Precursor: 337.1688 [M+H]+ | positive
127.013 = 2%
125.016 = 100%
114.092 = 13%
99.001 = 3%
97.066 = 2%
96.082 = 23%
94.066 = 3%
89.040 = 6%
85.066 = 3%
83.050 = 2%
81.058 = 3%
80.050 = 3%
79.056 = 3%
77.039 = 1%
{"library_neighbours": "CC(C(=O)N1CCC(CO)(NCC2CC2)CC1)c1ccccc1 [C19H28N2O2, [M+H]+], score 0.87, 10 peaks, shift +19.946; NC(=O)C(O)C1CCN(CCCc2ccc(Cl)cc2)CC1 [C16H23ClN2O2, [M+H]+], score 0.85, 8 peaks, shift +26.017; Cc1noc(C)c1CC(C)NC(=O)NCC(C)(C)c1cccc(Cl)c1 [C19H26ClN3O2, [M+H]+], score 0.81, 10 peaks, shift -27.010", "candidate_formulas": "C14H18F2N8 (-2.2 ppm), C15H28O6S (+2.6 ppm), C18H25ClN2O2 (+3.2 ppm), C13H22F6N2O (-6.3 ppm), C15H29ClN2O2S (-6.9 ppm); 42 CHNOPSFCl formulas within 10 ppm", "formula": "C18H25ClN2O2", "diagnostic_ions": "125.016 = chlorobenzyl", "name": "2-(4-chlorophenyl)-1-{4-[(cyclopropylmethyl)amino]-4-(hydroxymethyl)piperidin-1-yl}ethan-1-one", "smiles": "O=C(Cc1ccc(Cl)cc1)N1CCC(CO)(NCC2CC2)CC1", "instrument": "Bruker timsTOF Pro 2", "collision_energy": "60 eV", "ccs": "173.7"}
